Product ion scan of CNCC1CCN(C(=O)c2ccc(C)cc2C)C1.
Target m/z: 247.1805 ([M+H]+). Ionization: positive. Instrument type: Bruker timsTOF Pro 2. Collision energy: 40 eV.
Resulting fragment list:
* MZ:77.039 intensity:12 label:C6H5+
* MZ:79.055 intensity:15 label:C6H7+
* MZ:103.055 intensity:12 label:C8H7+
* MZ:105.070 intensity:100 label:C8H9+
* MZ:133.065 intensity:87 label:C9H9O+
Ion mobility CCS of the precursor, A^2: 159.9
